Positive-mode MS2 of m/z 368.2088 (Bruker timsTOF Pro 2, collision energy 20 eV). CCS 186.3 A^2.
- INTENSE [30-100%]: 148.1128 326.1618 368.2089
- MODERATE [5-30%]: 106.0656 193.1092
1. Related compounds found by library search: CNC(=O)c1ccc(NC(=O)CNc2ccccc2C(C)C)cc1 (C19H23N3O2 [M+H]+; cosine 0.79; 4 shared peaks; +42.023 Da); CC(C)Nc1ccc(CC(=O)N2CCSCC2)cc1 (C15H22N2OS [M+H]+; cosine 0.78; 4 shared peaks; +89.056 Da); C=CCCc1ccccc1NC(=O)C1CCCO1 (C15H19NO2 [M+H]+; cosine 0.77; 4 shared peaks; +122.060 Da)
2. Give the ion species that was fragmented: [M+H]+
3. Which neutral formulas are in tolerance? C14H31Cl2N7 (-0.8 ppm), C20H25N5O2 (+1.9 ppm), C16H30FNO7 (+2.4 ppm), C12H29N7O4S (+3.7 ppm), C17H35ClNO3P (-7.6 ppm); 35 CHNOPSFCl formulas within 10 ppm
4. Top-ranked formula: C20H25N5O2
5. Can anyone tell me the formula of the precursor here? C20H26N5O2+
6. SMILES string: C1CN(C(=O)CN(c2ccccc2)C(C)C)CCN1c1oc(C)nc1C#N
